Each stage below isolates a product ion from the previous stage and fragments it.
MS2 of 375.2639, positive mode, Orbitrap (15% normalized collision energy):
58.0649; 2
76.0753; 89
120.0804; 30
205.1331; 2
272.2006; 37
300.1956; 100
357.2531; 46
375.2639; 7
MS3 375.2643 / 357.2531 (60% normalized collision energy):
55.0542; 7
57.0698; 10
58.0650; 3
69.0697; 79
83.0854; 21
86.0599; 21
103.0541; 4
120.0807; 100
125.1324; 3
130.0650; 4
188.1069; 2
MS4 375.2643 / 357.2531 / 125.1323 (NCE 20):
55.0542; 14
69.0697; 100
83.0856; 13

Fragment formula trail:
C22H35N2O3+, minus H2O gives C22H33N2O2+, minus C13H16N2O2 gives C9H17+
{"adduct": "[M+H]+", "formula": "C22H34N2O3", "smiles": "CC(CO)NC(=O)C(Cc1ccccc1)NC(=O)C1CCC(C(C)C)CC1"}
